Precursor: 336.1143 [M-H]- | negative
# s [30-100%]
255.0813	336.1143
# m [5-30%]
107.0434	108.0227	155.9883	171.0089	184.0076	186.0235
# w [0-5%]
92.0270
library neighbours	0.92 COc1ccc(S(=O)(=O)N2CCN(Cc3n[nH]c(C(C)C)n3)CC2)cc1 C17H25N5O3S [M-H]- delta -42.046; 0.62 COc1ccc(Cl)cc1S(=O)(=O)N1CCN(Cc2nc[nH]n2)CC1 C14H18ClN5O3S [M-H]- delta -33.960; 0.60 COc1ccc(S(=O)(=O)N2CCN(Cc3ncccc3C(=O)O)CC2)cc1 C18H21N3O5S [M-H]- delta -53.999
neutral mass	337.1209
candidate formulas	C9H14F3N9O2 (-2.0 ppm), C14H19N5O3S (+2.1 ppm), C12H21F2N5S2 (+2.8 ppm), C10H19N5O8 (-5.3 ppm), C13H22Cl2FN5 (-6.1 ppm); 63 CHNOPSFCl formulas within 10 ppm
formula	C14H19N5O3S
fragments	255.0813 C11H15N2O3S-; 186.0235 C7H8NO3S-; 184.0076 C7H6NO3S-; 92.0270 C4H2N3-
smiles	COc1ccc(S(=O)(=O)N2CCN(Cc3nc[nH]n3)CC2)cc1
instrument	Bruker timsTOF Pro 2
collision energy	stepped 20/40/60 eV
ccs	168.1
